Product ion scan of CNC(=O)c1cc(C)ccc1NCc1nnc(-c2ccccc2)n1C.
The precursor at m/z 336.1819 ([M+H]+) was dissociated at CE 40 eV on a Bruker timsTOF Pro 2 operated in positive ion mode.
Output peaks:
146.061, 999;
160.088, 553;
172.088, 340;
118.066, 228;
177.102, 74;
305.139, 64;
119.060, 45;
91.055, 35;
134.060, 29;
159.092, 23;
277.146, 21
CCS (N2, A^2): 185.3
